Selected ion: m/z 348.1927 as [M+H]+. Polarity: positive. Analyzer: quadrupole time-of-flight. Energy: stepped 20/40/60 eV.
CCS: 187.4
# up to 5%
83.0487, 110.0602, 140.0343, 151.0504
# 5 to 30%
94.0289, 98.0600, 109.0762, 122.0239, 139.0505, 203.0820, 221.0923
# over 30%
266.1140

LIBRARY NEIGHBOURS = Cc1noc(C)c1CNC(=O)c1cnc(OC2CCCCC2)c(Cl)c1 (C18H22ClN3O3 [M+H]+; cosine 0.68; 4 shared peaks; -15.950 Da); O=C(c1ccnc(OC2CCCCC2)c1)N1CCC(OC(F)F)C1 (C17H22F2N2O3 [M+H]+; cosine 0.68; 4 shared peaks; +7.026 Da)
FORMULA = C18H25N3O4
PRECURSOR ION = C18H26N3O4+
FRAGMENTS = 266.1140 C12H16N3O4+; 221.0923 C11H13N2O3+; 203.0820 C11H11N2O2+; 139.0505 C6H7N2O2+; 122.0239 C6H4NO2+; 109.0762 C6H9N2+; 98.0600 C5H8NO+; 94.0289 C5H4NO+
RDBE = 8
SMILES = NC(=O)C1(O)CCN(C(=O)c2ccnc(OC3CCCCC3)c2)CC1
NAME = 1-[2-(cyclohexyloxy)pyridine-4-carbonyl]-4-hydroxypiperidine-4-carboxamide
